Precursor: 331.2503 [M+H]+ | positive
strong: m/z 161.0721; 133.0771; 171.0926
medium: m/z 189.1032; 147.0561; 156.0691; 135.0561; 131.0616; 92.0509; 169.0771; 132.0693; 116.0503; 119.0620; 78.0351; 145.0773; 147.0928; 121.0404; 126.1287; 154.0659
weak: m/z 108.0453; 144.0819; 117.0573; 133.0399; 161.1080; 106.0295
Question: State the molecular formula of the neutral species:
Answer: C19H30N4O
Question: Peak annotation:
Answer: 189.1032 C11H13N2O+; 171.0926 C11H11N2+; 161.0721 C9H9N2O+; 156.0691 C10H8N2+; 147.0561 C8H7N2O+; 135.0561 C7H7N2O+; 133.0771 C8H9N2+; 131.0616 C8H7N2+
Question: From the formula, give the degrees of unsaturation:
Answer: 7
Question: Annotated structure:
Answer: c1ccc(C(=O)NC2CCN(CCC)CC2)c(N2CCCCC2)n1
Question: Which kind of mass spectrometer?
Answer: Bruker timsTOF Pro 2
Question: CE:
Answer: 60 eV
Question: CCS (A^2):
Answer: 182.9
